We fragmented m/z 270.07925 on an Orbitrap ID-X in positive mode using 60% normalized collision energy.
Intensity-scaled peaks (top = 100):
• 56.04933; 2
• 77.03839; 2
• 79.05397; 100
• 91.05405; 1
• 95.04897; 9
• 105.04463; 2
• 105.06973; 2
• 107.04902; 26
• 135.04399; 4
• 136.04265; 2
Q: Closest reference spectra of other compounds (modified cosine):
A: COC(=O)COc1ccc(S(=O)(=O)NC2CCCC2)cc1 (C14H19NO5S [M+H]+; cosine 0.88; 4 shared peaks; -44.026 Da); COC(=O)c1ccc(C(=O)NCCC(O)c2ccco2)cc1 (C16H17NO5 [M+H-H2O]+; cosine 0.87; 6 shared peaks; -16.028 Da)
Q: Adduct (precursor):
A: [M+H]+
Q: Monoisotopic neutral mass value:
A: 269.0722
Q: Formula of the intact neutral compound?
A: C12H15NO4S
Q: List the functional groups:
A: carboxylic acid; sulfone; tertiary amine; benzene ring
Q: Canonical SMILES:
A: O=C(O)C(c1ccccc1)N1CCS(=O)(=O)CC1
